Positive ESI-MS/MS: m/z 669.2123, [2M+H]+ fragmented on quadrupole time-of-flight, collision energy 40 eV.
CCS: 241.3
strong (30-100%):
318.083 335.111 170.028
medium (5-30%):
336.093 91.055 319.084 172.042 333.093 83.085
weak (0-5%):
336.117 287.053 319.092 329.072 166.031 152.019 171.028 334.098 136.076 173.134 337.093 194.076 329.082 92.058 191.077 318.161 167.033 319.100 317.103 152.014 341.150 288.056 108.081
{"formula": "C13H22N2O4S2", "smiles": "CC(C)(C)CCS(=O)(=O)NCc1cccc(S(N)(=O)=O)c1", "name": "3-[(3,3-dimethylbutanesulfonamido)methyl]benzene-1-sulfonamide"}
